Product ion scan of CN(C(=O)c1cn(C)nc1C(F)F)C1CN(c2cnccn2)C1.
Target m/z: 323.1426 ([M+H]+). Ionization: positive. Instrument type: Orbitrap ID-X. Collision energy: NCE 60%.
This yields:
<peak mz="79.029" i="2"/> [C4H3N2+]
<peak mz="80.049" i="7"/> [C5H6N+]
<peak mz="81.045" i="10"/> [C4H5N2+]
<peak mz="93.045" i="3"/> [C5H5N2+]
<peak mz="97.039" i="5"/>
<peak mz="107.060" i="45"/> [C6H7N2+]
<peak mz="108.055" i="7"/> [C5H6N3+]
<peak mz="111.055" i="3"/> [C5H7N2O+]
<peak mz="117.045" i="3"/> [C7H5N2+]
<peak mz="123.055" i="7"/> [C6H7N2O+]
<peak mz="133.063" i="7"/>
<peak mz="134.071" i="100"/> [C7H8N3+]
<peak mz="135.055" i="6"/> [C7H7N2O+]
<peak mz="145.057" i="2"/>
<peak mz="150.066" i="4"/> [C7H8N3O+]
<peak mz="159.036" i="43"/> [C6H5F2N2O+]
<peak mz="172.068" i="8"/> [C7H8F2N3+]
